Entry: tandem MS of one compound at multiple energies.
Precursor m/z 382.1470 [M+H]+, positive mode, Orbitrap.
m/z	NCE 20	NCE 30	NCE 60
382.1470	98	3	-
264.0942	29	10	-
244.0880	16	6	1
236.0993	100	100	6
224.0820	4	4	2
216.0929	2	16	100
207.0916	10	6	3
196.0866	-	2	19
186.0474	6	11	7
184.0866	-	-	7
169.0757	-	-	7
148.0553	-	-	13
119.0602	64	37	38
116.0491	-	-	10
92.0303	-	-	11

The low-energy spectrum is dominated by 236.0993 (C12H12F2N3+), the high-energy spectrum by 216.0929 (C12H11FN3+).
FRAGMENTS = 264.0942 C13H12F2N3O+; 244.0880 C13H11FN3O+; 236.0993 C12H12F2N3+; 216.0929 C12H11FN3+; 207.0916 C14H11N2+; 196.0866 C12H10N3+; 186.0474 C7H6F2N3O+; 119.0602 C7H7N2+
FORMULA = C20H17F2N5O
SMILES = c1(NC(=O)C(c2ccccc2)n2cnc3ccccc32)cnn(C)c1C(F)F
